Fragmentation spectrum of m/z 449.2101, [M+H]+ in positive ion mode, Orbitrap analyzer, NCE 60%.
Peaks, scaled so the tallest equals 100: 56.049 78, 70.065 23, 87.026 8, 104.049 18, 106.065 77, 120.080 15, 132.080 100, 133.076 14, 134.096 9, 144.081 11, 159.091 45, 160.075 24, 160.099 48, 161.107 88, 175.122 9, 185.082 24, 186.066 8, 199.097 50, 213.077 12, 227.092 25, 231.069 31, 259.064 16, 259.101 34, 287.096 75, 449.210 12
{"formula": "C24H28N6OS", "smiles": "O=C(Cn1ccnc1-c1ccnc(N2CCSCC2)c1)N1CCN(c2ccccc2)CC1", "name": "1-(4-PHENYLPIPERAZIN-1-YL)-2-{2-[2-(THIOMORPHOLIN-4-YL)PYRIDIN-4-YL]-1H-IMIDAZOL-1-YL}ETHAN-1-ONE"}
